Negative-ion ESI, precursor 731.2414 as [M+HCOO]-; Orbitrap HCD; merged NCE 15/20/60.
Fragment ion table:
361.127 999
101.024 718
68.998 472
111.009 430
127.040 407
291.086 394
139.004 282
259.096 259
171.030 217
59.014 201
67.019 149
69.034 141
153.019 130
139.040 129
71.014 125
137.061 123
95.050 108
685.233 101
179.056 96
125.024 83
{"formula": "C31H42O17", "fragments": "111.009 C5H3O3-; 101.024 C4H5O3-; 68.998 C3HO2-", "np_class": "Terpenoids; Monoterpenoids; Secoiridoid monoterpenoids", "smiles": "CC=C1C(OC2OC(COC3OC(CO)C(O)C(O)C3O)C(O)C(O)C2O)OC=C(C(=O)OC)C1CC(=O)OCCc1ccc(O)cc1", "name": "Excelside b", "main_genus": "Fraxinus"}
